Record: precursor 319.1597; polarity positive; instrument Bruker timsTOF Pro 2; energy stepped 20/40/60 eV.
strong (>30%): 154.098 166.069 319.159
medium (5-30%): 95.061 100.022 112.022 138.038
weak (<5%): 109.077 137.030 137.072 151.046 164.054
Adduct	[M+H]+
Candidate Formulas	C11H25F2N2O4P (+1.3 ppm), C15H27ClN2OS (-2.6 ppm), C16H22N4OS (+3.1 ppm), C15H26O5S (+7.3 ppm), C15H21F3N2O2 (-9.7 ppm); 33 CHNOPSFCl formulas within 10 ppm
Formula	C16H22N4OS
Name	N-[1-(4-methyl-1,3-thiazol-2-yl)cyclopentyl]-3-(1-methyl-1H-imidazol-5-yl)propanamide
Smiles	Cc1csc(C2(NC(=O)CCc3cncn3C)CCCC2)n1
